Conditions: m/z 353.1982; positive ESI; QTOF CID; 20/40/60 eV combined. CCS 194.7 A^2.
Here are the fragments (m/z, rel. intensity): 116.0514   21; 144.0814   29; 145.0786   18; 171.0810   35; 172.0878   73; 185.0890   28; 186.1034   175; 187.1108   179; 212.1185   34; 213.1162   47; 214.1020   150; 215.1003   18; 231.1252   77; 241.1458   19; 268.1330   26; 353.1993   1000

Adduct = [M+H]+
Neutral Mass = 352.1899
Fragments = 231.1252 C12H15N4O+, 213.1162 C12H13N4+, 186.1034 C11H12N3+, 172.0878 C10H10N3+
Formula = C20H24N4O2
Groups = amide, pyridine, pyrazole, alkyne
Smiles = C#CC(NC(=O)c1cc(C2CC2)nc2c1c(C)nn2C)C1CCOCC1
Name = 6-cyclopropyl-1,3-dimethyl-N-[1-(oxan-4-yl)prop-2-yn-1-yl]-1H-pyrazolo[3,4-b]pyridine-4-carboxamide
